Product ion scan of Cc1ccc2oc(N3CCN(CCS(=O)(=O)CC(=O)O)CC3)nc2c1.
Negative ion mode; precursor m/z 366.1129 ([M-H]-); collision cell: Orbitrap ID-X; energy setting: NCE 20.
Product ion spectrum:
63.9619 , 0.02 O2S-
78.9854 , 0.28 CH3O2S-
105.0011 , 0.03 C3H5O2S-
216.1133 , 1.00 C12H14N3O-
322.1224 , 0.10 C15H20N3O3S-
